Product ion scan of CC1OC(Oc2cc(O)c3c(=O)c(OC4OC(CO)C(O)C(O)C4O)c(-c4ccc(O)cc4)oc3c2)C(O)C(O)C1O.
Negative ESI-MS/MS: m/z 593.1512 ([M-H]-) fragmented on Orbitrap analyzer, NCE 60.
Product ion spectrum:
HIGH (>30%) at m/z 255.0286 [C14H7O5-],283.0234 [C15H7O6-],285.0390 [C15H9O6-].
MID (5-30%) at m/z 227.0335.
LOW (<5%) at m/z 257.0449 [C14H9O5-],284.0308 [C15H8O6-].
